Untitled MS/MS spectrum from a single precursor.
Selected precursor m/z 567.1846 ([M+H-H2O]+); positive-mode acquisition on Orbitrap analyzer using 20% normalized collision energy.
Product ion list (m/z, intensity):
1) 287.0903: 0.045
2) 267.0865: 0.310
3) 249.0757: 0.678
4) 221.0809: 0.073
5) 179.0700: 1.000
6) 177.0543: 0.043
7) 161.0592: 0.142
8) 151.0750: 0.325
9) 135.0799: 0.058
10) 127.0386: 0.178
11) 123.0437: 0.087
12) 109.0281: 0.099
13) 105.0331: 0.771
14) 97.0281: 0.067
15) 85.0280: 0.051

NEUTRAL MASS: 584.1894
DIAGNOSTIC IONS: 105.0331 = benzoyl
FORMULA: C30H32O12
NP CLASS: Terpenoids / Monoterpenoids / Pinane monoterpenoids
GROUPS: ester; alcohol; glycoside; benzene ring
SMILES: CC12CC3(O)OC(O1)C1(COC(=O)c4ccccc4)C3CC21OC1OC(COC(=O)c2ccccc2)C(O)C(O)C1O
NAME: Benzoylpaeoniflorin
MAIN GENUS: Paeonia
